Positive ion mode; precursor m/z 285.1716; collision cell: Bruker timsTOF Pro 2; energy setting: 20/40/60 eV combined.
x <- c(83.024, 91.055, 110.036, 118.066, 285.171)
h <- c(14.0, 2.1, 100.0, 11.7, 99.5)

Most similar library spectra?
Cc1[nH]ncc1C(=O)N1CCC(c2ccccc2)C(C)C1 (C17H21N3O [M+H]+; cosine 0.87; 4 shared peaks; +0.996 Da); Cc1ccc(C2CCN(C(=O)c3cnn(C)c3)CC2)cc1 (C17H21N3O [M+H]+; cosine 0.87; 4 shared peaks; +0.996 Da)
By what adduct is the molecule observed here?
[M+H]+
Neutral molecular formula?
C16H20N4O
Can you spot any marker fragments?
91.055 = benzyl/tropylium
Structure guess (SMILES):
Cn1ncc(C(=O)N2CC(C(C)(C)C)c3ccccc32)n1
